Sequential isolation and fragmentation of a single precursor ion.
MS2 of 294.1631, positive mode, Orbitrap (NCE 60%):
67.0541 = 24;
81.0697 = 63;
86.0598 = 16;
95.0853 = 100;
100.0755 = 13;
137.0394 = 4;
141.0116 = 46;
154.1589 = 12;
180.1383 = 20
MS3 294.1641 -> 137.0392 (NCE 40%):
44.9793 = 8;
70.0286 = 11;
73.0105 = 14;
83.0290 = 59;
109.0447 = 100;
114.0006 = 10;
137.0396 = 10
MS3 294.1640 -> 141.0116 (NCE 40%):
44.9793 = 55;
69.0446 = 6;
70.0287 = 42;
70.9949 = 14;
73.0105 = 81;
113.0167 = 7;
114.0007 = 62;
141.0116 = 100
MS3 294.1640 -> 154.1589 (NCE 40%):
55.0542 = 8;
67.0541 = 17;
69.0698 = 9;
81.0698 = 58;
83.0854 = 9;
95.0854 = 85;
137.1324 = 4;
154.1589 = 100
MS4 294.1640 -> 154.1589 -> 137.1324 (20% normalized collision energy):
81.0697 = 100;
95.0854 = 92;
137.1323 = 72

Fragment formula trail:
C15H24N3OS+ -(C10H19N)-> C5H5N2OS+
C15H24N3OS+ -(C5H4N2OS)-> C10H20N+ -(H3N)-> C10H17+
Adduct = [M+H]+
Formula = C15H23N3OS
Smiles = Cc1csc(NC(=O)N2CCCC3(CCCCC3)C2)n1
